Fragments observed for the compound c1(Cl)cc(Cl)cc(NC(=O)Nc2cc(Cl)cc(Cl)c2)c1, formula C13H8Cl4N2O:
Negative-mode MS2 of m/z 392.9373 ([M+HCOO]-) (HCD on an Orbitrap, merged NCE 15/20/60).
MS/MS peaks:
| mz | Rel. Int. (%) |
| :-: | :-: |
| 159.9724 | 86 |
| 346.9300 | 100 |
